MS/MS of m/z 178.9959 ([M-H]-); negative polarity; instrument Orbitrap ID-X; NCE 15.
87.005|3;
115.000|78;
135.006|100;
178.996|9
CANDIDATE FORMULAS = C12H4S (-1.1 ppm), C6H3F3O3 (-1.4 ppm), C9H2F2O2 (+4.9 ppm); 4 CHNOPSFCl formulas within 5 ppm
FORMULA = C6H3F3O3
FRAGMENTS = 135.006 C5H2F3O-; 115.000 C5HF2O-; 87.005 C4HF2-
NEUTRAL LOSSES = CO2 (carbon dioxide) to 135.006
SMILES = O=C(O)c1ccc(C(F)(F)F)o1
